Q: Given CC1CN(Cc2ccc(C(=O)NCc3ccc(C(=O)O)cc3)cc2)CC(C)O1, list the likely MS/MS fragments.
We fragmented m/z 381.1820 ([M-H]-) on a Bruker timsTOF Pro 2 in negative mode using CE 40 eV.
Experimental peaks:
strong (>30%): 223.0985 224.1084 [C15H14NO-] 251.1205 [C16H15N2O-]
medium (5-30%): 104.0498 [C7H6N-] 159.0551 160.0648 [C9H8N2O-] 162.0933 [C10H12NO-] 295.1479 [C18H19N2O2-]
Ion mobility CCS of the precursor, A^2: 225.5
